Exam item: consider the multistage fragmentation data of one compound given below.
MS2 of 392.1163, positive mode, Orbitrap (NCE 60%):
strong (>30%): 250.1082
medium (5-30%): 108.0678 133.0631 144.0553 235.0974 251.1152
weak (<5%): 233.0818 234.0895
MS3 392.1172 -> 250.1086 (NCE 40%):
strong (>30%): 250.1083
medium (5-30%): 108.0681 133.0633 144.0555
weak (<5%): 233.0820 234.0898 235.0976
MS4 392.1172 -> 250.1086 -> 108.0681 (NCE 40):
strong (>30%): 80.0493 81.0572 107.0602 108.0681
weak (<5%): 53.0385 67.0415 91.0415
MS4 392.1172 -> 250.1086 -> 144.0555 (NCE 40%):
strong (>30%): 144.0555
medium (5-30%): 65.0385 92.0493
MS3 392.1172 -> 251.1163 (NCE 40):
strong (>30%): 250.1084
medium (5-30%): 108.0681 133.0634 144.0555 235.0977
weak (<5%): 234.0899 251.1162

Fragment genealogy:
C20H18N5O2S+ -(C6H6O2S)-> C14H12N5+ -(C8H4N3)-> C6H8N2+
C20H18N5O2S+ -(C6H6O2S)-> C14H12N5+ -(C6H6N2)-> C8H6N3+
C20H18N5O2S+ -(C6H5O2S)-> C14H13N5+
- Adduct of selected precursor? [M+H]+
- Which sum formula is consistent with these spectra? C20H17N5O2S
- Structural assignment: c1(Nc2nc3ccccc3nc2NS(=O)(=O)c2ccccc2)ccc(N)cc1
